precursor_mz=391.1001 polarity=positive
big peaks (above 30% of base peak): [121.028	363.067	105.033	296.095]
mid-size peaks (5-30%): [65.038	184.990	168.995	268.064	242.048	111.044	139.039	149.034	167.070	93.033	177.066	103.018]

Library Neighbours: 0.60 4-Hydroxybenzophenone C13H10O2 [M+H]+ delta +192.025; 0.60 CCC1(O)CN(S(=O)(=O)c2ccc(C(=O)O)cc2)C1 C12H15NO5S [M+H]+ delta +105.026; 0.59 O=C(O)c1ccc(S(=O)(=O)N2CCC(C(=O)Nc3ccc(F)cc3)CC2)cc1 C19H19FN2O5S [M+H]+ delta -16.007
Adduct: [M+H]+
Formula: C15H22N2O6S2
Diagnostic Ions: 105.033 = benzoyl
Groups: ester, sulfonamide, benzene ring, piperidine
Smiles: CCOC(=O)c1cccc(S(=O)(=O)N2CCCC(NS(C)(=O)=O)C2)c1
Instrument: Orbitrap ID-X, MSn scans merged into one pseudo-MS2
Collision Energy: NCE 15/20/40/60 merged
